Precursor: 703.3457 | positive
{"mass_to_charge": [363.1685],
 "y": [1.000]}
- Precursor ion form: [2M+Na]+
- Determine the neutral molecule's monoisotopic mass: 340.1787
- Deduce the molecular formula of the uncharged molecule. C20H24N2O3
- Instrument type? Bruker timsTOF Pro 2
- Collision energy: 20 eV
- Collision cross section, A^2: 252.4
